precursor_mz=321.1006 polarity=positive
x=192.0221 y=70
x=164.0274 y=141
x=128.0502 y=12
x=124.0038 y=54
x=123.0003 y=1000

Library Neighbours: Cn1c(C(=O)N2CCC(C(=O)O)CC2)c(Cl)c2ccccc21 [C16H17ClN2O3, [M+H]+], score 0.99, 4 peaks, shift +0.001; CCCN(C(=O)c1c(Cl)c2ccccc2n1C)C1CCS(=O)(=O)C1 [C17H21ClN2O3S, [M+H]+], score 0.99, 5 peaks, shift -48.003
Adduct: [M+H]+
Formula: C16H17ClN2O3
Fragments: 192.0221 C10H7ClNO+, 164.0274 C9H7ClN+
Name: 1-(3-chloro-1-methyl-1H-indole-2-carbonyl)piperidine-3-carboxylic acid
Smiles: Cn1c(C(=O)N2CCCC(C(=O)O)C2)c(Cl)c2ccccc21
Instrument: Bruker timsTOF Pro 2
Collision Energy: 60 eV
Ccs: 168.1
